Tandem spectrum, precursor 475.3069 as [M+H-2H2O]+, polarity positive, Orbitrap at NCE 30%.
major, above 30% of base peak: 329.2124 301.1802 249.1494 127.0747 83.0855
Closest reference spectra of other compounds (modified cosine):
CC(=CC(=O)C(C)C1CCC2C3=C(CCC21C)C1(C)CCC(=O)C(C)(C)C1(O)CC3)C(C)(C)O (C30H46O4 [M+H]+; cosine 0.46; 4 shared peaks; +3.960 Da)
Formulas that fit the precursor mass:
C22H42N10O2S (-1.1 ppm), C28H46O8 (+2.9 ppm), C30H43FN4S (+3.0 ppm), C21H47ClN8O2S (-4.6 ppm), C22H47N4O7P (+4.9 ppm); 57 CHNOPSFCl formulas within 5 ppm
What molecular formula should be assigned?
C28H46O8
Major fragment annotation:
329.2124 C21H29O3+, 301.1802 C19H25O3+, 249.1494 C15H21O3+, 83.0855 C6H11+
What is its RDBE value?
6
From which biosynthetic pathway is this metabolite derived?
Terpenoids; Steroids; Ecdysteroids
Best-matching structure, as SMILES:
OC(C)(C(O)CC(C)C(C)(O)CO)C1CCC2(O)C3=CC(=O)C4CC(O)C(O)CC4(C)C3CCC12C
Found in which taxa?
Chenopodium quinoa
